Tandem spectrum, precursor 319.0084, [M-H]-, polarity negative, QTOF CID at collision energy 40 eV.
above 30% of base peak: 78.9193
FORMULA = C14H13BrN2O2
FRAGMENTS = 78.9193 Br-
RDBE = 9
GROUPS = amide; pyridine; furan; aryl bromide
SMILES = O=C(NC(c1cncc(Br)c1)C1CC1)c1ccoc1
